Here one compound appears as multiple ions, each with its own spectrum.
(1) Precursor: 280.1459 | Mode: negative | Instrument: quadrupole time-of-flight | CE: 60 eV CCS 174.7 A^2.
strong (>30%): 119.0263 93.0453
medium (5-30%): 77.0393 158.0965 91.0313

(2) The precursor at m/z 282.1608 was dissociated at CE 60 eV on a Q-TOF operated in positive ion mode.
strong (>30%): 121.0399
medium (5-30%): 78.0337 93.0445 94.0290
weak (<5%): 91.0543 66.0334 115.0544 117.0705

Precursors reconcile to 281.1532 from 280.1459 as [M-H]-; 281.1535 from 282.1608 as [M+H]+.
- Elemental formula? C17H19N3O
- Assign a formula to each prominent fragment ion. from the [M-H]- precursor, 158.0965 C11H12N-, 119.0263 C6H3N2O-, 93.0453 C5H5N2-, 91.0313 C5H3N2-, 77.0393 C6H5-
- Which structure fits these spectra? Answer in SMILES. O=C(Nc1cccnc1)N1CCC(c2ccccc2)CC1
